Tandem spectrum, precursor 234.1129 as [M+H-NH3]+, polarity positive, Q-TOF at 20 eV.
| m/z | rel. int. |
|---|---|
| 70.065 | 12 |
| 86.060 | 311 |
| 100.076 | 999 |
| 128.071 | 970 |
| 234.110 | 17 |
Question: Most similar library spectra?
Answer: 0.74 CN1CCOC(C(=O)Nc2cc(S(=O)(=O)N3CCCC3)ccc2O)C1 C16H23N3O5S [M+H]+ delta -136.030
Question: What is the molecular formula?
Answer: C13H18N2O3
Question: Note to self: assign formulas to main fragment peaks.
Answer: 128.071 C6H10NO2+, 100.076 C5H10NO+, 86.060 C4H8NO+
Question: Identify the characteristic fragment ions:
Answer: 100.076 = methylene-morpholinium
Question: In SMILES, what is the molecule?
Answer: NCc1ccc(OCC(=O)N2CCOCC2)cc1
Question: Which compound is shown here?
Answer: 2-[4-(aminomethyl)phenoxy]-1-(morpholin-4-yl)ethan-1-one
